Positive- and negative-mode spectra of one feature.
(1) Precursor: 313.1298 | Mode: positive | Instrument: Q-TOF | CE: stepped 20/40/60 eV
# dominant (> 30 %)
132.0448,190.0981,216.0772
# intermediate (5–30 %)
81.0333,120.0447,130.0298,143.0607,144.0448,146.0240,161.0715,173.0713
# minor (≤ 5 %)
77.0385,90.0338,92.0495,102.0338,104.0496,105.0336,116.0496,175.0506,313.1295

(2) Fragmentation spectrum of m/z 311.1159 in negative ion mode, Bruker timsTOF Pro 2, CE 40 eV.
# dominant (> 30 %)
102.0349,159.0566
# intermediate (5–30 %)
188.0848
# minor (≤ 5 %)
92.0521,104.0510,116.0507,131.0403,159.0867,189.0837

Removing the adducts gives 312.1225 from 313.1298 as [M+H]+; 312.1232 from 311.1159 as [M-H]-.
Formula	C16H16N4O3
Fragments	from the [M+H]+ precursor, 216.0772 C11H10N3O2+; 190.0981 C10H12N3O+; 173.0713 C10H9N2O+; 161.0715 C9H9N2O+; 144.0448 C9H6NO+
Smiles	Cn1c(CNC(=O)NCc2ccco2)nc2ccccc2c1=O
